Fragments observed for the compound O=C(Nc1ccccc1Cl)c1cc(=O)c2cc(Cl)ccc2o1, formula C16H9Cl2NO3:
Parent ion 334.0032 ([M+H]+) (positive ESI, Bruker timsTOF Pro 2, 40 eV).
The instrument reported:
S [>30%] | 181.0057 [C9H6ClO2+]
M [5-30%] | 125.0155 [C7H6Cl+] 154.9904 110.9997 [C6H4Cl+] 334.0020 [C16H10Cl2NO3+] 306.0087 [C15H10Cl2NO2+] 197.0007 178.0051 [C9H5ClNO+] 117.0570
W [<5%] | 118.0418 122.9999 150.0115 138.9951 [C7H4ClO+]
Ion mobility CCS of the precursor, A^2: 173.5
